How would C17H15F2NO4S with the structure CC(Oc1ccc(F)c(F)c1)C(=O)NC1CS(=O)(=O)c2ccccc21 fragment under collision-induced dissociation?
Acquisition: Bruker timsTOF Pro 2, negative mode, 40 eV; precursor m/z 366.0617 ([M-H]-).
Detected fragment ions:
dominant (above 30% of base peak)	129.016 [C6H3F2O-]
intermediate (5-30%)	128.032; 180.013 [C8H6NO2S-]; 117.035 [C8H5O-]
minor (below 5%)	89.004 [C6HO-]; 230.079 [C14H10F2N-]; 116.051; 172.078
